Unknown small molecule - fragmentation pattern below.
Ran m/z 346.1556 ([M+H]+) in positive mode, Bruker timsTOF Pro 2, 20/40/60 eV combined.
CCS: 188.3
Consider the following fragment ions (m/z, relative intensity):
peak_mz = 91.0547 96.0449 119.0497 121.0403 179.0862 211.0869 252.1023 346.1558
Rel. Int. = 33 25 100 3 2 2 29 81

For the [M+H]+ case the neutral comes to 346.1556 - 1.0073 = 345.1483 Da.
Candidates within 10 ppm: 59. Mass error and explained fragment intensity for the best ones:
C12H21FN7O2P +1.4 ppm, 100%
C18H20FN3O3 -1.6 ppm, 100%
C21H19N3O2 +1.7 ppm, 100%
C11H17F2N9O2 +2.9 ppm, 100%
C11H20FN9OS -3.6 ppm, 100%
Result: C21H19N3O2 (+1.7 ppm, RDBE 14). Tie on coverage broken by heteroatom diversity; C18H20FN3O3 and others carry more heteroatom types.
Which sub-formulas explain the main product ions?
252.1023 C16H14NO2+, loss of C5H6N2
119.0497 C8H7O+, loss of C13H13N3O
91.0547 C7H7+, loss of C14H13N3O2; benzyl/tropylium
Bond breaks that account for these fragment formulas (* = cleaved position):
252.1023 *C(=O)c1cccc(CNC(=O)c2ccccc2C)c1
119.0497 *C(=O)c1ccccc1C
91.0547 *c1ccccc1C
Compound: 2-methyl-N-({3-[(pyridin-4-yl)carbamoyl]phenyl}methyl)benzamide. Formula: C21H19N3O2. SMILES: Cc1ccccc1C(=O)NCc1cccc(C(=O)Nc2ccncc2)c1.
